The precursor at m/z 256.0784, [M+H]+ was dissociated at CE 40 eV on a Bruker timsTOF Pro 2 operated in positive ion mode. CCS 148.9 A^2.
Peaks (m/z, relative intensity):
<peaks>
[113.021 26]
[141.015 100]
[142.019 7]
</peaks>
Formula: C12H11F2NO3
Groups: carboxylic acid; amide; benzene ring; pyrrolidine; aryl fluoride
Smiles: O=C(O)C1CCCN1C(=O)c1cccc(F)c1F
